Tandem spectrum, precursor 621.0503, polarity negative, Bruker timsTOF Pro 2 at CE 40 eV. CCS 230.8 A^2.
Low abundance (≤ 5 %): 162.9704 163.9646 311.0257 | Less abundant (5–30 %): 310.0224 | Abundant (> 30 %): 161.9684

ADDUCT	[2M-H]-
FORMULA	C13H13NO4S2
PRECURSOR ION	C26H25N2O8S4-
FRAGMENTS	310.0224 C13H12NO4S2-
GROUPS	carboxylic acid; sulfonamide; benzene ring; thiophene
SMILES	O=C(O)C(CNS(=O)(=O)c1cccs1)c1ccccc1
